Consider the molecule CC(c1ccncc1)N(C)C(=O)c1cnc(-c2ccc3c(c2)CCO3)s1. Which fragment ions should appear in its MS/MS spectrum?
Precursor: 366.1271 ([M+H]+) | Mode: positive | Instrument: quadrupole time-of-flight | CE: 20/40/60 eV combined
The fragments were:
{"peaks": {"366.1277": 100, "135.0922": 54, "202.0325": 32, "80.0494": 19, "121.0765": 18, "204.0451": 15, "106.0654": 14, "145.0525": 13}}
